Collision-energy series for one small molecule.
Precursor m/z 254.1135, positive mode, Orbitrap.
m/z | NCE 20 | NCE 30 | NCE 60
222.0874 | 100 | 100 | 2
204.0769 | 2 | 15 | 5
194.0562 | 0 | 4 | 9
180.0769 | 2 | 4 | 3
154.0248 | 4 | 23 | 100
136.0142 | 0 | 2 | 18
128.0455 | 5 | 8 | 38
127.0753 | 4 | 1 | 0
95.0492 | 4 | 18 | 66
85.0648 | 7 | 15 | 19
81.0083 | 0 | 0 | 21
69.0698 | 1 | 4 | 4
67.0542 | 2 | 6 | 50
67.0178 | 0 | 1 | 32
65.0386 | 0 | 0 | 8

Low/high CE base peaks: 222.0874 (C10H12N3O3+) / 154.0248 (C5H4N3O3+).
1. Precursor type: [M+H]+
2. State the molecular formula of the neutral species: C11H15N3O4
3. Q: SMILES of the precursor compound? COC1(CC(=O)Nc2cc(C(=O)O)[nH]n2)CCC1
